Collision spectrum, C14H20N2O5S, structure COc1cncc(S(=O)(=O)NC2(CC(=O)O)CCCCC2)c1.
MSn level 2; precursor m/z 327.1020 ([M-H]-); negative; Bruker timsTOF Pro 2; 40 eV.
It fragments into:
mz[79.982]=4 mz[108.034]=18 mz[109.017]=4 mz[123.056]=13 mz[171.995]=34 mz[187.018]=100
